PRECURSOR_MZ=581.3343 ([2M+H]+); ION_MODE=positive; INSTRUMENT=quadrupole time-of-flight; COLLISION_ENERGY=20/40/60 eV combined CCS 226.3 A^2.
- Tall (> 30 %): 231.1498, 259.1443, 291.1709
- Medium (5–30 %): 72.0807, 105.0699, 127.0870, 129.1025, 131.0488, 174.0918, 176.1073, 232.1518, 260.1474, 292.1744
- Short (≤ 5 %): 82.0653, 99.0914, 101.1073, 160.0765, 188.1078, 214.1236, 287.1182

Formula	C16H22N2O3
Precursor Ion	C32H45N4O6+
Fragments	291.1709 C16H23N2O3+, 259.1443 C15H19N2O2+, 231.1498 C14H19N2O+, 176.1073 C11H14NO+, 174.0918 C11H12NO+, 129.1025 C6H13N2O+, 127.0870 C6H11N2O+, 105.0699 C8H9+
Smiles	COCc1cccc(CC(=O)N2CCCNC(=O)C2C)c1
Name	4-{2-[3-(methoxymethyl)phenyl]acetyl}-3-methyl-1,4-diazepan-2-one
